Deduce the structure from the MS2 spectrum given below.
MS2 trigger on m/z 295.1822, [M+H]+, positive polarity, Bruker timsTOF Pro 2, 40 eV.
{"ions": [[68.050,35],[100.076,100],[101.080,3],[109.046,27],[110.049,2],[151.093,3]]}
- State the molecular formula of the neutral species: C16H23FN2O2
- Tentative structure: c1(C(C)(C)CNC(=O)C2CC(OC)CN2)cccc(F)c1
